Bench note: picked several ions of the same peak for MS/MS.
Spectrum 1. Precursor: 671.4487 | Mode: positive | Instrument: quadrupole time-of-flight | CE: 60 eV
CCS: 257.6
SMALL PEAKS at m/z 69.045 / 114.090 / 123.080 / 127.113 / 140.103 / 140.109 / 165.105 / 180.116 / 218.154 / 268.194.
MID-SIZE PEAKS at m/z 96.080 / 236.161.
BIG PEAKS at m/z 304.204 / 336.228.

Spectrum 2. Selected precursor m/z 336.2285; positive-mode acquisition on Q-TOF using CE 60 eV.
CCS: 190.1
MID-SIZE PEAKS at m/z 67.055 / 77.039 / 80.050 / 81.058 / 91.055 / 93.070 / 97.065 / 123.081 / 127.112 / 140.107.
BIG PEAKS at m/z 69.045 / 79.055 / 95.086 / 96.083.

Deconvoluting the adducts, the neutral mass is 335.2207 from 671.4487 as [2M+H]+, 335.2212 from 336.2285 as [M+H]+.
Identify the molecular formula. C18H29N3O3. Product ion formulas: from the [M+H]+ precursor, 96.083 C6H10N+; 95.086 C7H11+; 79.055 C6H7+; 69.045 C3H5N2+; 67.055 C5H7+. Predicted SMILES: COC1(C(=O)NC2CC(Cn3ccnc3)CC2O)CCCCCC1.
